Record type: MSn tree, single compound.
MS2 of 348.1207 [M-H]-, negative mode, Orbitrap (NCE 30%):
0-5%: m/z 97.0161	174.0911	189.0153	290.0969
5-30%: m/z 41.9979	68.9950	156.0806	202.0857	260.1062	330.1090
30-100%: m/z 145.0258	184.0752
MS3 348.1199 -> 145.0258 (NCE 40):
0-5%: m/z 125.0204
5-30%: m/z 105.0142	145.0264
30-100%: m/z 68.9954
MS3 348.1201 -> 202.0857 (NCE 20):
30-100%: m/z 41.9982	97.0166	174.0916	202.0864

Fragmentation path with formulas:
C19H17F3NO2- -(C9H6O2)-> C10H11F3N-
Formula: C19H18F3NO2
Smiles: O=C(NCC1(O)CCc2ccccc2C1)c1ccccc1C(F)(F)F
